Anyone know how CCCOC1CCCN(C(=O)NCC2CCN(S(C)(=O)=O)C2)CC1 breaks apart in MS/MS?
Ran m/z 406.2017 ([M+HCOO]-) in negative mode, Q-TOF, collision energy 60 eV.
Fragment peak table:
ions = {78.973: (36.5, "HNO2S-"), 78.986: (10.6, "CH3O2S-"), 93.996: (100.0, "CH4NO2S-"), 175.055: 38.9}
